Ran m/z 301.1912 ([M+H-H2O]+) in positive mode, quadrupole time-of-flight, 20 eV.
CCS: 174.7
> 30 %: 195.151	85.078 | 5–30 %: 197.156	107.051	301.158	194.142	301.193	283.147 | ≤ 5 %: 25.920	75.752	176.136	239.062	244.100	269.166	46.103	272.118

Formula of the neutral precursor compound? C18H26N2O3
Any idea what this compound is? 3-cyclopropyl-3-hydroxy-1-{4-[(4-hydroxyphenyl)methyl]piperazin-1-yl}butan-1-one
In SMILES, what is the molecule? CC(O)(CC(=O)N1CCN(Cc2ccc(O)cc2)CC1)C1CC1
